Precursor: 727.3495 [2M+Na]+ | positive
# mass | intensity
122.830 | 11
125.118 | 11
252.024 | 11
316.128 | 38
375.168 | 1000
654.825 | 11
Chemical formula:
C21H24N2O3
Give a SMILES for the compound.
NC(=O)CC1(O)CCCN(C(=O)Cc2ccc(-c3ccccc3)cc2)C1
MS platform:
Bruker timsTOF Pro 2
Collision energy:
20/40/60 eV combined
CCS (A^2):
257.8
